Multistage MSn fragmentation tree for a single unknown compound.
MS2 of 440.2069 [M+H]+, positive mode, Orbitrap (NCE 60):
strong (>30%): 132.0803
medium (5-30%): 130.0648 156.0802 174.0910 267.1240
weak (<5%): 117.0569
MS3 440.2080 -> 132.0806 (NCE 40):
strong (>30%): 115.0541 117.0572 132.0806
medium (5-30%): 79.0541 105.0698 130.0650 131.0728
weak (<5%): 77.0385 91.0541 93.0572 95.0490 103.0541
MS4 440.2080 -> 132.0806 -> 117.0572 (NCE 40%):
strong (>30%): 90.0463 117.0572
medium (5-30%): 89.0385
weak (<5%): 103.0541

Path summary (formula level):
C26H26N5O2+ -(C17H16N4O2)-> C9H10N+ -(CH3)-> C8H7N+
Top-ranked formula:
C26H25N5O2
Enter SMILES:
CC(=O)N1CCC(NC(=O)c2cc(-c3ccccc3)nc3c2c(C)nn3C)c2ccccc21
